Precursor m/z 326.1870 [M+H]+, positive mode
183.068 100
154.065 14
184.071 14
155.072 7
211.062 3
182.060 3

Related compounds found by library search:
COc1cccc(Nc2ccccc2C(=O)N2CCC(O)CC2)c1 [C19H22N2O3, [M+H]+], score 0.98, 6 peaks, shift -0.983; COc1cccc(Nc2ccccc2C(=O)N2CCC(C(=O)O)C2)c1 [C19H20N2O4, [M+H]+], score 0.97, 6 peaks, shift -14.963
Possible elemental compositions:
C19H23N3O2 (+2.1 ppm), C14H29FNO4P (-6.5 ppm), C15H29ClFNO3 (-7.0 ppm), C12H28FN5S2 (+8.3 ppm); 27 CHNOPSFCl formulas within 10 ppm
Empirical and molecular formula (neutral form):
C19H23N3O2
Groups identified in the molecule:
amide, methoxy, secondary amine, aniline nitrogen, benzene ring, pyrrolidine
SMILES:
COc1ccc(Nc2ccccc2C(=O)N(C)C2CCNC2)cc1
Which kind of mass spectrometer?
Bruker timsTOF Pro 2
Collision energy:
60 eV
Collision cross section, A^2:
175.0
